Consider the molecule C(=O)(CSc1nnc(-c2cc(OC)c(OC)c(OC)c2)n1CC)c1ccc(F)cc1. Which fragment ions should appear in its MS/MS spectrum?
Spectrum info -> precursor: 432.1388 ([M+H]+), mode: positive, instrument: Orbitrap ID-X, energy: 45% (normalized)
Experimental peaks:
30-100%: m/z 194.0813	267.0676	280.0755	294.0912	371.1100	404.1077 [C19H19FN3O4S+]	432.1388 [C21H23FN3O4S+]
5-30%: m/z 109.0447 [C7H6F+]	123.0239 [C7H4FO+]	251.0362	252.0445	266.0598	343.0784	386.0975 [C19H17FN3O3S+]	402.0922 [C19H17FN3O4S+]	416.1073 [C20H19FN3O4S+]
